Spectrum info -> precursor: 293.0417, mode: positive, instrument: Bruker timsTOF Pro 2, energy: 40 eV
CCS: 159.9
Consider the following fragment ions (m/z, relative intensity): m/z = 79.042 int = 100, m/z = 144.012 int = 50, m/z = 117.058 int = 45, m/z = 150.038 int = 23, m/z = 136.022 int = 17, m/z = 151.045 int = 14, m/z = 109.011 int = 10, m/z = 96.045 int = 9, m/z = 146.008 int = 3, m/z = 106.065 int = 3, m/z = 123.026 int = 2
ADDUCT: [M+H]+
NEUTRAL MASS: 292.0340
PRECURSOR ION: C13H13N2O2S2+
FRAGMENTS: 151.045 C8H9NS+, 150.038 C8H8NS+, 144.012 C5H6NO2S+, 136.022 C7H6NS+, 117.058 C8H7N+, 109.011 C6H5S+, 79.042 C5H5N+
FORMULA: C13H12N2O2S2
RDBE: 9
GROUPS: aniline nitrogen; sulfonamide; thioether; benzene ring; pyridine
SMILES: O=S(=O)(c1cccnc1)N1CCSc2ccccc21
